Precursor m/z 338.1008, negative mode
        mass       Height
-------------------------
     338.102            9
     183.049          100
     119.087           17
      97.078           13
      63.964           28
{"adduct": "[M-H]-", "candidate_formulas": "C15H21N3O2S2 (+1.6 ppm), C12H19F6NOS (-3.2 ppm), C9H18ClN7O5 (+6.7 ppm); 70 CHNOPSFCl formulas within 10 ppm", "formula": "C15H21N3O2S2", "smiles": "n1nc(NCC(C)C)sc1S(=O)(=O)Cc1c(C)cccc1C", "name": "5-[(2,6-dimethylphenyl)methanesulfonyl]-N-(2-methylpropyl)-1,3,4-thiadiazol-2-amine", "instrument": "Bruker timsTOF Pro 2", "collision_energy": "stepped 20/40/60 eV", "ccs": "182.0"}
